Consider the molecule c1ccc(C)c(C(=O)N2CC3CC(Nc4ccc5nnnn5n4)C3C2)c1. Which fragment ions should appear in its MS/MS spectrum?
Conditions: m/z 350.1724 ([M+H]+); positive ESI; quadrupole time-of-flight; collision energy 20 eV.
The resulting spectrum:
350.173;64
294.161;12
229.135;8
119.050;100
91.055;6
CCS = 179.3
